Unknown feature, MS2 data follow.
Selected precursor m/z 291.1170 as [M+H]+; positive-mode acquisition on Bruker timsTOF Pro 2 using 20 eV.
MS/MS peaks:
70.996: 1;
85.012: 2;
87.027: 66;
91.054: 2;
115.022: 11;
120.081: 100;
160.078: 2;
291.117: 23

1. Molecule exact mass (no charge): 290.1089
2. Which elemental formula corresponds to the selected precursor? C15H19N2O2S+
3. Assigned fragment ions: 120.081 C8H10N+; 115.022 C5H7OS+; 87.027 C4H7S+
4. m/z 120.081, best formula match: C8H10N+
5. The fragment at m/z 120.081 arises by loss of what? C7H9NO2S
6. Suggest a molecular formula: C15H18N2O2S
7. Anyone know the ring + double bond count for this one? 8
8. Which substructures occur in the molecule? amide; lactam; thioether; benzene ring
9. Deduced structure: C1CC1(SC)C(=O)N1CC(=O)N(C)c2ccccc2C1
10. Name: 1-methyl-4-[1-(methylsulfanyl)cyclopropanecarbonyl]-2,3,4,5-tetrahydro-1H-1,4-benzodiazepin-2-one
